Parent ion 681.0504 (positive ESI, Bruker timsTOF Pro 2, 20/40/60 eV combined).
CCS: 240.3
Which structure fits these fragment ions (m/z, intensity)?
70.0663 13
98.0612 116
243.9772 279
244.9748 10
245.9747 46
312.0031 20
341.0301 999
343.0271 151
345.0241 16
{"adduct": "[2M+H]+", "formula": "C13H13ClN4OS2", "smiles": "O=C(Nc1ccc(Sc2nncs2)c(Cl)c1)C1CCNC1"}
